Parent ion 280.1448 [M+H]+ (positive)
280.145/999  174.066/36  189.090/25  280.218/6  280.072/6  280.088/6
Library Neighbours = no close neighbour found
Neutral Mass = 279.1372
Candidate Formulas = C9H19ClFN7 (+0.3 ppm), C17H17N3O (+1.3 ppm), C14H18FN3O2 (-2.8 ppm), C9H21N5O3S (+3.6 ppm); 7 CHNOPSFCl formulas within 5 ppm
Formula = C17H17N3O
Smiles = CCC(Cc1ccccc1)c1nc(-c2cccnc2)no1
Instrument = Orbitrap ID-X
Collision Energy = 20% (normalized)
